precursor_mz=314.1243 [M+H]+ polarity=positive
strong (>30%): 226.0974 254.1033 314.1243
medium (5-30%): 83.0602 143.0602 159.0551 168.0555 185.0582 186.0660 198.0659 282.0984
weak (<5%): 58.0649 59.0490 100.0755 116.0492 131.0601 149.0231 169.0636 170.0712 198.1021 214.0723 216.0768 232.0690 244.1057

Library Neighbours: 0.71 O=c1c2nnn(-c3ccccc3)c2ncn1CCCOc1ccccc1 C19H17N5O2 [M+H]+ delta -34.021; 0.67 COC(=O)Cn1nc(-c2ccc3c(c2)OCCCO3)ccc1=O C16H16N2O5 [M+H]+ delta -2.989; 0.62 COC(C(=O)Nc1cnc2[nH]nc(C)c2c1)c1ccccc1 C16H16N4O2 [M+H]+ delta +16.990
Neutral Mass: 313.1175
Formula: C15H15N5O3
Fragments: 282.0984 C14H12N5O2+, 254.1033 C13H12N5O+
Smiles: c1ccccc1-n1nnc2c(=O)n(C(CC)C(=O)OC)cnc21
Instrument: Orbitrap ID-X
Collision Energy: 30% (normalized)
